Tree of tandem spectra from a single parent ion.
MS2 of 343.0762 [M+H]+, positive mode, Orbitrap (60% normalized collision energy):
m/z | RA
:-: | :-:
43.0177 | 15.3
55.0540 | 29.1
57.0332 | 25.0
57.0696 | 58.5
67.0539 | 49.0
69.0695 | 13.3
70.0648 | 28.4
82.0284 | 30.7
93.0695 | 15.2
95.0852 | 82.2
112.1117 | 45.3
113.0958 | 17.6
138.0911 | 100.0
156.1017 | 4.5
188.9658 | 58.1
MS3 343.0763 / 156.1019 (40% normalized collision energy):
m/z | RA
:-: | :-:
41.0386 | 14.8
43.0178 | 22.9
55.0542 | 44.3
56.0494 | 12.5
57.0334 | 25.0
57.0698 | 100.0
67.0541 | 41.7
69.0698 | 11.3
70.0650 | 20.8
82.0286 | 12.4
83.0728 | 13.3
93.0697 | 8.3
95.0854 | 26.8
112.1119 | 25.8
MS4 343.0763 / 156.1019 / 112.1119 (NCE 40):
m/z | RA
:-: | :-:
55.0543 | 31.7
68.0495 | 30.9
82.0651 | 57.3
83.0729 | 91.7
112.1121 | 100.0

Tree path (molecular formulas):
C13H20BrN4O2+, minus C5H6BrN3 gives C8H14NO2+, minus CO2 gives C7H14N+
{"formula": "C13H19BrN4O2", "smiles": "CC1(C)CN(C(=O)NCc2ncc(Br)cn2)CCC1O"}
